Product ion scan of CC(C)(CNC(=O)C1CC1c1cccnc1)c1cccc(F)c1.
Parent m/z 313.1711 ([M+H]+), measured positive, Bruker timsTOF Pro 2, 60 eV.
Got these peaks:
146.061	5	C9H8NO+
128.050	3
118.066	100	C8H8N+
117.058	21	C8H7N+
116.050	3	C8H6N+
109.045	13	C7H6F+
93.058	3	C6H7N+
91.054	15	C7H7+
Collision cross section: 175.1
